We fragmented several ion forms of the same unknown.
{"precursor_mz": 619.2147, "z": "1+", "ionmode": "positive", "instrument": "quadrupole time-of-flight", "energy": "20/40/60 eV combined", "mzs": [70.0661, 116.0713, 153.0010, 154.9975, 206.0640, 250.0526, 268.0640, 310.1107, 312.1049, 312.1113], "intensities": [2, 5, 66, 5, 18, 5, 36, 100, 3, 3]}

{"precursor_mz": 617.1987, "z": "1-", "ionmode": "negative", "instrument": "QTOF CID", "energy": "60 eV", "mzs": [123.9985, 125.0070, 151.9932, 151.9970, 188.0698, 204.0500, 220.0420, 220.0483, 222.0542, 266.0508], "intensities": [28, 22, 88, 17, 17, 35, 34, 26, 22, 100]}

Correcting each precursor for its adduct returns 309.1037 from 619.2147 as [2M+H]+, 309.1030 from 617.1987 as [2M-H]-.
Suggest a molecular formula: C15H19NO4S. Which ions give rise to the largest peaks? from the [2M-H]- precursor, 266.0508 C12H12NO4S-; 204.0500 C11H10NOS-; 151.9932 C7H4O2S-; 125.0070 C6H5OS-; 123.9985 C6H4OS-. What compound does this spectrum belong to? 1-[4-(propane-2-sulfinyl)benzoyl]pyrrolidine-2-carboxylic acid. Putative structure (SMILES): c1cc(C(=O)N2CCCC2C(=O)O)ccc1S(=O)C(C)C.
